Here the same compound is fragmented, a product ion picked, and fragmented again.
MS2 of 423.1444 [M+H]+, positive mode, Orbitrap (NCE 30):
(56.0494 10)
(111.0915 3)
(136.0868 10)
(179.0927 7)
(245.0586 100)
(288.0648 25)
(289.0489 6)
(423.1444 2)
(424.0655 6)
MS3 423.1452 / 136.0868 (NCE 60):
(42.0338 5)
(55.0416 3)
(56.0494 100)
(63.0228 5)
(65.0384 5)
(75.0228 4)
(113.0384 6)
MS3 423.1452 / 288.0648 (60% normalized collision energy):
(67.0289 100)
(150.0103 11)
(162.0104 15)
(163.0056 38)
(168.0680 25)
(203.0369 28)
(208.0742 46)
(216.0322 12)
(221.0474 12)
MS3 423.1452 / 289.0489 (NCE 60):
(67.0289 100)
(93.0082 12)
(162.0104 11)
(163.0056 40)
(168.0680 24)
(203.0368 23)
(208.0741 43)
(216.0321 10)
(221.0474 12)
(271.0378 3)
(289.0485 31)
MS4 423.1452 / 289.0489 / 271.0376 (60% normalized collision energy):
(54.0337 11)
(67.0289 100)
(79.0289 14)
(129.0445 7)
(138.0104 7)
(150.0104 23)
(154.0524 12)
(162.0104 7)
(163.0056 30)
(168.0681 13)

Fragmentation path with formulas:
C20H20ClN8O+, minus C13H10ClN5O gives C7H10N3+
C20H20ClN8O+, minus C7H9N3 gives C13H11ClN5O+
1. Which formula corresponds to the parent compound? C20H19ClN8O
2. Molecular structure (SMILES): Cc1nn(C)c(C)c1C=NNC(=O)c1nc2nc(-c3ccc(Cl)cc3)cc(C)n2n1
